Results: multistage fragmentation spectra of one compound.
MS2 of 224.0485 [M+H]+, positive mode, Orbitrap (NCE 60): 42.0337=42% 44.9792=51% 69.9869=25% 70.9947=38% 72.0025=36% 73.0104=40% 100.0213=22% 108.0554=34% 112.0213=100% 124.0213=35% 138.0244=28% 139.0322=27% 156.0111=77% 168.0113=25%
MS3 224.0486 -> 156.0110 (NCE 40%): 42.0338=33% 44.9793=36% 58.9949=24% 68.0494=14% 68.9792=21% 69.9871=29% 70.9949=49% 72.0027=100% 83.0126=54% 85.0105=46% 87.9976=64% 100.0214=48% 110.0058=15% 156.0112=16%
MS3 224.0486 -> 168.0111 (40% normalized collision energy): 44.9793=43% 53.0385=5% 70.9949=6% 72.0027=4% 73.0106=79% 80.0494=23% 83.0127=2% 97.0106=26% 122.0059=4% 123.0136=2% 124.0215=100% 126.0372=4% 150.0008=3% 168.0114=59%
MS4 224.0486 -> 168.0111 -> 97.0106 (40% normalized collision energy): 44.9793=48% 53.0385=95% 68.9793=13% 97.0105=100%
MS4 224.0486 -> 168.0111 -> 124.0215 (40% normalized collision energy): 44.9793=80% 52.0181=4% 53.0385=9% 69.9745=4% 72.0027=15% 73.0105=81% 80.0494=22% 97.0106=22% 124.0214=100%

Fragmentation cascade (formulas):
C9H10N3O2S+ -(C2H4N2)-> C7H6NO2S+ -(CO2)-> C6H6NS+
Question: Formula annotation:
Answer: C9H9N3O2S
Question: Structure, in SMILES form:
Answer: Cc1nc(-c2cnn(C)c2)sc1C(=O)O
